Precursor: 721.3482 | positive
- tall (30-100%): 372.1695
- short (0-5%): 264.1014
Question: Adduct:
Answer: [2M+Na]+
Question: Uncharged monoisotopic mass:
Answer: 349.1790
Question: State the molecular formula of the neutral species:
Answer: C21H23N3O2
Question: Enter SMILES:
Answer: N1(C(=O)c2ccc(C=C)cc2)CCCC(C(=O)Nc2ccc(C)cn2)C1
Question: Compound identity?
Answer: 1-(4-ethenylbenzoyl)-N-(5-methylpyridin-2-yl)piperidine-3-carboxamide
Question: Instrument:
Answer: Bruker timsTOF Pro 2
Question: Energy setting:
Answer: 60 eV
Question: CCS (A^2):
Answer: 263.8
